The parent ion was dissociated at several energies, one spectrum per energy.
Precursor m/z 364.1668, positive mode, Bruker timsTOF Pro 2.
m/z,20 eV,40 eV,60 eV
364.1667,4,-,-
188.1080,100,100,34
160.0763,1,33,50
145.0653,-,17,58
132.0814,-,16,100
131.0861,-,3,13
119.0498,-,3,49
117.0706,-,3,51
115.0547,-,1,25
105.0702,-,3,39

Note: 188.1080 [C12H14NO+] is the top peak at low CE, replaced by 132.0814 [C9H10N+] once the energy is high.
1. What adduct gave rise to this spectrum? [M+H]+
2. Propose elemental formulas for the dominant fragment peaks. 188.1080 C12H14NO+; 160.0763 C10H10NO+; 145.0653 C10H9O+; 132.0814 C9H10N+; 131.0861 C10H11+; 119.0498 C8H7O+; 117.0706 C9H9+; 115.0547 C9H7+
3. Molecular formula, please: C21H21N3O3
4. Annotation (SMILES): COc1ccc(-c2noc(CN3CCC4(C3)OCc3ccccc34)n2)cc1
5. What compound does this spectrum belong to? 1'-{[3-(4-methoxyphenyl)-1,2,4-oxadiazol-5-yl]methyl}-3H-spiro[2-benzofuran-1,3'-pyrrolidine]
